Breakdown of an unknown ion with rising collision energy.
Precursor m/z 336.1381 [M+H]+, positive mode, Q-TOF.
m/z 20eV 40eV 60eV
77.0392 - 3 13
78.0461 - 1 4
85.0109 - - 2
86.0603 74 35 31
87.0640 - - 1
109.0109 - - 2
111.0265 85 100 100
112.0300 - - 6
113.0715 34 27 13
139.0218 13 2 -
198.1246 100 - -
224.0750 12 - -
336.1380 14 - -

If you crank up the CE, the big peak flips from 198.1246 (C9H16N3O2+) to 111.0265 (C6H7S+).
Base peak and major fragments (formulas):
224.0750 C11H14NO2S+; 198.1246 C9H16N3O2+; 139.0218 C7H7OS+; 113.0715 C5H9N2O+; 111.0265 C6H7S+; 86.0603 C4H8NO+
Formula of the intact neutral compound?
C16H21N3O3S
Q: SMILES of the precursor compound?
CC(C)c1nnc(C2COCCN2C(=O)C(C)c2cccs2)o1
